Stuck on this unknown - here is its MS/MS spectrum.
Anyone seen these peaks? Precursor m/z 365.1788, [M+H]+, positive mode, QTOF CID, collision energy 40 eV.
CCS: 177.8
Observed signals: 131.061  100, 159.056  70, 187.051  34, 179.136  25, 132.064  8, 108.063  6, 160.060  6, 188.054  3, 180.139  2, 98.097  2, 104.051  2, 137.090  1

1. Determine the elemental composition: C18H22F2N4O2
2. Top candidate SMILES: FC(F)CN1CCN(C(=O)Cn2c(=O)cnc3ccccc32)CC1CC
